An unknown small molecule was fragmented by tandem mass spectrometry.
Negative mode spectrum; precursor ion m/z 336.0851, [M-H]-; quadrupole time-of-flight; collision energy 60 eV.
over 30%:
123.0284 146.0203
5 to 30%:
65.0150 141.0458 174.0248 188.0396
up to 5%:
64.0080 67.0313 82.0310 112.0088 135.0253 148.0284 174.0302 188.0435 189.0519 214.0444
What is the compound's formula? C15H19N3O2S2
Resolved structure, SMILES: Cc1nc(NC(=O)NC(C)CS(C)=O)sc1-c1ccccc1
